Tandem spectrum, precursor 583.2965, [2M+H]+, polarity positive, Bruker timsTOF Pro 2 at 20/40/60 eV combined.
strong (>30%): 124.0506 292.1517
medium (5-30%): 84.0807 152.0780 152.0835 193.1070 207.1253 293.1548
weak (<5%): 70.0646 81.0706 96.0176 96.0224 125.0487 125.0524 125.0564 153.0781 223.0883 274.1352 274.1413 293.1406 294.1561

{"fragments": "292.1517 C12H18N7O2+; 274.1413 C12H16N7O+; 207.1253 C10H15N4O+; 193.1070 C9H13N4O+; 152.0835 C7H10N3O+; 124.0506 C5H6N3O+; 84.0807 C5H10N+; 70.0646 C4H8N+", "formula": "C12H17N7O2", "name": "5-[1-(2-ethyl-2H-1,2,3-triazole-4-carbonyl)piperidin-2-yl]-2,3-dihydro-1H-1,2,4-triazol-3-one", "smiles": "n1(CC)ncc(C(=O)N2CCCCC2c2nc(=O)[nH][nH]2)n1"}
